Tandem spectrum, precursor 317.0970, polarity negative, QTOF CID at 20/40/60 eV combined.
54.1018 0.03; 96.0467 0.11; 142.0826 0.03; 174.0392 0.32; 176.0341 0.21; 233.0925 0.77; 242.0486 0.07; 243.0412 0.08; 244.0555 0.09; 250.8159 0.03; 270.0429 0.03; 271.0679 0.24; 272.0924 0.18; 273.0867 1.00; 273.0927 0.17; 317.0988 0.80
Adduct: [M-H]-
Formula: C16H18N2O3S
Fragments: 271.0679 C15H13NO2S-; 233.0925 C12H13N2O3-
Groups: amide, methoxy, benzene ring, thiophene
Smiles: COc1cccc(CNC(=O)CCNC(=O)c2cccs2)c1
